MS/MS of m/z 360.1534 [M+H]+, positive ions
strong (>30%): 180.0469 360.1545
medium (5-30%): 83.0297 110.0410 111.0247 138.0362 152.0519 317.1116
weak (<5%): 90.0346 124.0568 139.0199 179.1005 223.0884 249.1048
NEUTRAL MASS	359.1457
CANDIDATE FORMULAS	C16H20F3N3O3 (+1.2 ppm), C11H18FN9O4 (-1.3 ppm), C13H25Cl2F2N5 (+1.7 ppm), C13H21F4N3O4 (-1.9 ppm), C14H28F2NO3PS (-9.6 ppm); 71 CHNOPSFCl formulas within 10 ppm
FORMULA	C16H20F3N3O3
SMILES	CC(=O)Nc1ccc(F)c(C(=O)N2CCN(CC(F)(F)CO)CC2)c1
NAME	N-{3-[4-(2,2-difluoro-3-hydroxypropyl)piperazine-1-carbonyl]-4-fluorophenyl}acetamide
INSTRUMENT	Bruker timsTOF Pro 2
COLLISION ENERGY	20/40/60 eV combined
CCS	173.6
